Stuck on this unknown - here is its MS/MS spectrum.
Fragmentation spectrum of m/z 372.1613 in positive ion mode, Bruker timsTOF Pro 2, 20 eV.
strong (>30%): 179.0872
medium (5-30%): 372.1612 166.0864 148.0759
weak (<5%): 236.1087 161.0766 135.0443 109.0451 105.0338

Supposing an [M+H]+ ion, M works out to 372.1613 - 1.0073 = 371.1540 Da.
Elemental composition C21H22FNO4 (+2.0 ppm, RDBE 11), picked from 74 formulas within 10 ppm.
Sub-formulas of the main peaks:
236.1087 C13H15FNO2+, loss of C8H8O2
179.0872 C11H12FO+, loss of C10H11NO3
166.0864 C9H12NO2+, loss of C12H11FO2
148.0759 C9H10NO+, loss of C12H13FO3
135.0443 C8H7O2+, loss of C13H16FNO2
109.0451 C7H6F+, loss of C14H17NO4; fluorobenzyl
Pretty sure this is C(=O)(O)c1ccc(CN(C)C(=O)C2(c3ccc(F)cc3)CCOCC2)cc1 - formula checks out as C21H22FNO4.
